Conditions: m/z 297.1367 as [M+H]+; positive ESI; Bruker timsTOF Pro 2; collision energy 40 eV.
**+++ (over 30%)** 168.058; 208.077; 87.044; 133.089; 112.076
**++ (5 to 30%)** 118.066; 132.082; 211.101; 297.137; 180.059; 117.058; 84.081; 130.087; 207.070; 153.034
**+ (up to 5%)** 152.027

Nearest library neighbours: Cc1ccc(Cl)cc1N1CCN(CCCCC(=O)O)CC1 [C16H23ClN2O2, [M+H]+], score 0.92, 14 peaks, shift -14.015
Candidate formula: C15H21ClN2O2
Structure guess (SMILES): Cc1ccc(Cl)cc1N1CCN(CCCC(=O)O)CC1
